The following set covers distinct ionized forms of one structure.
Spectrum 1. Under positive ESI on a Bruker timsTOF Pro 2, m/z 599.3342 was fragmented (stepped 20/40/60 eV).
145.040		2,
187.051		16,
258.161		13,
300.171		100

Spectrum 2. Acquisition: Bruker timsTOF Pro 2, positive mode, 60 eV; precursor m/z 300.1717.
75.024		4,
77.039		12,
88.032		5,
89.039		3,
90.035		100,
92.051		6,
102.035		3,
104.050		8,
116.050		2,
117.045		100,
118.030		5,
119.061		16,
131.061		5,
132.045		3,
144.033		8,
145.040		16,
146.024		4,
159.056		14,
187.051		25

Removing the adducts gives 299.1635 from 599.3342 as [2M+H]+; 299.1644 from 300.1717 as [M+H]+.
Suggest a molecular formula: C17H21N3O2
Assign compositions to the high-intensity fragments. from the [M+H]+ precursor, 187.051 C10H7N2O2+, 145.040 C8H5N2O+, 119.061 C7H7N2+, 117.045 C7H5N2+, 90.035 C6H4N+
Structure, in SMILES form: Cc1nc(-c2cccc(C(=O)N3CCCCCCC3)c2)no1
Chemical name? 1-[3-(5-methyl-1,2,4-oxadiazol-3-yl)benzoyl]azocane
